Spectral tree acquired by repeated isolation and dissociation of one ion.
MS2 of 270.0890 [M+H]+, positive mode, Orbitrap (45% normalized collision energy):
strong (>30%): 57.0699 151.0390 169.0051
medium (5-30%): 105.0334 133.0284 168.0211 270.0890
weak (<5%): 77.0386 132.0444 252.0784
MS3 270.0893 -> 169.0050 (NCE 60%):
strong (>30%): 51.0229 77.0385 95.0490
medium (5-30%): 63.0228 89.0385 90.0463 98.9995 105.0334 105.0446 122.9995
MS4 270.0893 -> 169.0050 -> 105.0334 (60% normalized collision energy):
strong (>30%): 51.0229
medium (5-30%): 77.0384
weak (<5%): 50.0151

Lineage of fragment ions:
C13H17ClNO3+ -(C5H11NO)-> C8H6ClO2+ -(CHClO)-> C7H5O+
Candidate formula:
C13H16ClNO3
Please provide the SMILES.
CC(C)(C)C(=O)NCc1ccc(Cl)c(C(=O)O)c1
